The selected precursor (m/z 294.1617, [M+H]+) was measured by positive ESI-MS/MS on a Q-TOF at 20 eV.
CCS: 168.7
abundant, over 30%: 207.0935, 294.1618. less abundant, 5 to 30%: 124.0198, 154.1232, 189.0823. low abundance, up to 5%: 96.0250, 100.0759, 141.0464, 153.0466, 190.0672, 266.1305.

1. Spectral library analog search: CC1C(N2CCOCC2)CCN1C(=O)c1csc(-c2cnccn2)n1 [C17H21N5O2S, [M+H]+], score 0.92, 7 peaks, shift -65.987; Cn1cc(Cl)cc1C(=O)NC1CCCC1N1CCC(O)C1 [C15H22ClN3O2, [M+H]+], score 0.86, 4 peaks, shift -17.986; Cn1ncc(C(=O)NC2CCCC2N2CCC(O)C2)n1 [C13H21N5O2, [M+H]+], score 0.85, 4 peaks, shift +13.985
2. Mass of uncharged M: 293.1540
3. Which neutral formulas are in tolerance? C16H24NO2P (-0.1 ppm), C15H20FN3O2 (+1.6 ppm), C10H23N5O3S (+7.7 ppm), C12H24FN3O2S (-9.9 ppm); 15 CHNOPSFCl formulas within 10 ppm
4. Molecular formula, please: C15H20FN3O2
5. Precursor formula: C15H21FN3O2+
6. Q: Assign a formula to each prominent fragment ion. 207.0935 C11H12FN2O+, 154.1232 C9H16NO+, 124.0198 C6H3FNO+
7. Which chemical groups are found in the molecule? amide; tertiary amine; pyridine; morpholine; pyrrolidine; aryl fluoride
8. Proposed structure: CC1C(N2CCOCC2)CCN1C(=O)c1ccc(F)cn1
